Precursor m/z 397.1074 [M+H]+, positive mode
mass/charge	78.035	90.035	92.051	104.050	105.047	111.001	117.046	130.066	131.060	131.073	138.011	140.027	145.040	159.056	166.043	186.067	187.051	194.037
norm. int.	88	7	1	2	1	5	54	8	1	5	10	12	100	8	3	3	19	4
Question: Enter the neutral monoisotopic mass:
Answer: 396.0989
Question: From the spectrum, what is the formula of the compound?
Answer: C20H17ClN4O3
Question: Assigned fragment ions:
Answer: 145.040 C8H5N2O+; 140.027 C7H7ClN+; 138.011 C7H5ClN+; 130.066 C9H8N+; 78.035 C5H4N+
Question: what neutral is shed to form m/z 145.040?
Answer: C12H13ClN2O2
Question: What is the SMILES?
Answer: Cc1onc(-c2ccccn2)c1C(=O)NC1CCN(c2ccc(Cl)cc2)C1=O
Question: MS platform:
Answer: Bruker timsTOF Pro 2
Question: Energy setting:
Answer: 60 eV
Question: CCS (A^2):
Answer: 196.5
